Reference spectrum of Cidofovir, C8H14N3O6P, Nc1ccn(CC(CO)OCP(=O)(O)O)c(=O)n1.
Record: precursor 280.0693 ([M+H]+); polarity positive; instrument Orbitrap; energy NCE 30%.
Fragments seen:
m/z 57.033 RelativeIntensity 2 ann C3H5O+, m/z 112.050 RelativeIntensity 100 ann C4H6N3O+, m/z 113.000 RelativeIntensity 4 ann CH6O4P+, m/z 124.050 RelativeIntensity 7 ann C5H6N3O+, m/z 150.066 RelativeIntensity 5 ann C7H8N3O+, m/z 151.015 RelativeIntensity 8 ann C4H8O4P+, m/z 168.042 RelativeIntensity 6, m/z 168.077 RelativeIntensity 56 ann C7H10N3O2+
m/z 196.037 RelativeIntensity 3, m/z 214.037 RelativeIntensity 11 ann C7H9N3O3P+, m/z 244.048 RelativeIntensity 31 ann C8H11N3O4P+, m/z 262.058 RelativeIntensity 66 ann C8H13N3O5P+, m/z 280.069 RelativeIntensity 14 ann C8H15N3O6P+
